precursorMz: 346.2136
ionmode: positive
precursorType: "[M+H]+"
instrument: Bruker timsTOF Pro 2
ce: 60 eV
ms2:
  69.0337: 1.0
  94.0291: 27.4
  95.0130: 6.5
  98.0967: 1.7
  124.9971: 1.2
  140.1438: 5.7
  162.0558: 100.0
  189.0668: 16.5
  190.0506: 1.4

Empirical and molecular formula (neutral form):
C19H27N3O3
Structure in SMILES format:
Cc1oc(-c2ccco2)nc1CC(=O)NC(C)CN1CCC(C)CC1
Which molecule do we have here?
2-[2-(furan-2-yl)-5-methyl-1,3-oxazol-4-yl]-N-[1-(4-methylpiperidin-1-yl)propan-2-yl]acetamide
